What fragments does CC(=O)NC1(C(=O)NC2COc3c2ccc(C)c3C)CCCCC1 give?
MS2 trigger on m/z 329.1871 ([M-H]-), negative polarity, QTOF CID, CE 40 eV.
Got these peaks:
Product m/z | Rel. Int. | label
287.1757 | 17 | C17H23N2O2-
244.1710 | 16 | C16H22NO-
165.1029 | 4 | C9H13N2O-
162.0926 | 100 | C10H12NO-
161.0843 | 13 | C10H11NO-
151.0879 | 26 | C8H11N2O-
147.0817 | 24 | C10H11O-
146.0603 | 5 | C9H8NO-
135.0816 | 65 | C9H11O-
121.0662 | 79 | C8H9O-
